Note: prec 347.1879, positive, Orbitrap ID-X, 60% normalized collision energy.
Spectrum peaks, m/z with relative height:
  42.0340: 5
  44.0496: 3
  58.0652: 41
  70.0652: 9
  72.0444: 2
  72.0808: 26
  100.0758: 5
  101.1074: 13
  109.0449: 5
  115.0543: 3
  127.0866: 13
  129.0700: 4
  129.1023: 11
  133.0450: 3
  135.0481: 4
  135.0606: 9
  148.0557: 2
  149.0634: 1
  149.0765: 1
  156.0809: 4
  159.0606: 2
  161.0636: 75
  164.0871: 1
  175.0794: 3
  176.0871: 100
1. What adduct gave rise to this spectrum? [M+H]+
2. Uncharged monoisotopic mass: 346.1805
3. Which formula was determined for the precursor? C18H24FN4O2+
4. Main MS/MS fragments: 176.0871 C11H11FN+, 161.0636 C10H8FN+, 101.1074 C5H13N2+, 72.0808 C4H10N+, 58.0652 C3H8N+
5. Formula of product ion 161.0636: C10H8FN+
6. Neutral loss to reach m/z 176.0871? C7H13N3O2
7. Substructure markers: 109.0449 = fluorobenzyl
8. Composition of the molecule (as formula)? C18H23FN4O2
9. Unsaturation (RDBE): 9
10. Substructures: lactam; urea; benzene ring; indole; piperazine; aryl fluoride
11. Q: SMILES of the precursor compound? C1(C)CN(C(=O)NCCc2cn(C)c3cc(F)ccc23)CC(=O)N1C
